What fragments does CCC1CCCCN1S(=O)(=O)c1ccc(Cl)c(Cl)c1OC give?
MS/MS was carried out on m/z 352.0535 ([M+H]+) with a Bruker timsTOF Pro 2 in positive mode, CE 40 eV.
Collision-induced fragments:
84.0808 (245), 111.0000 (545), 112.1121 (140), 140.9745 (103), 144.9611 (97), 159.9484 (172), 174.9717 (366), 190.9669 (999), 238.9335 (560)
Ion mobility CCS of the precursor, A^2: 168.3
